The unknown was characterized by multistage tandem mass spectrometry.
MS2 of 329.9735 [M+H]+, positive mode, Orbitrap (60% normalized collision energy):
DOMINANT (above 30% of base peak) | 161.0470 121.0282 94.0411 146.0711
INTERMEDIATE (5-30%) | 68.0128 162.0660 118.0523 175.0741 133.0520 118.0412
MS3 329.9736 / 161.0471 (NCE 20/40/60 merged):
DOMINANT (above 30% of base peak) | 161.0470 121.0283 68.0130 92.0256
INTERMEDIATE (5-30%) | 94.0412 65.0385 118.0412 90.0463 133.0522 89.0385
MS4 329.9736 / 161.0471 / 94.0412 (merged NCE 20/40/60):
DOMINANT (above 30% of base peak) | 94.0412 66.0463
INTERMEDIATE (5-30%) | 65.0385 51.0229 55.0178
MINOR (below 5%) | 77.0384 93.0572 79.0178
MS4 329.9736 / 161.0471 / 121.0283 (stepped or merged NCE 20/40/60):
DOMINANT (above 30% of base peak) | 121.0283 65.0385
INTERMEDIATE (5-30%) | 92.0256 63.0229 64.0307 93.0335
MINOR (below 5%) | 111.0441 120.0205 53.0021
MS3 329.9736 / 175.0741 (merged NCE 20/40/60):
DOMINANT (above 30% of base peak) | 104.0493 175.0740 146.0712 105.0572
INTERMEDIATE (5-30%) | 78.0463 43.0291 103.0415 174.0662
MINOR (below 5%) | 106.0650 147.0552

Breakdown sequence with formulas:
C10H9IN3O2+, minus CIO gives C9H9N3O+
Question: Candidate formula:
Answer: C10H8IN3O2
Question: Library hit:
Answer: 2-amino-6-(4-iodophenoxy)-4-pyrimidinol
Question: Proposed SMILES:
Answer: Nc1nc(Oc2ccc(I)cc2)cc(=O)[nH]1
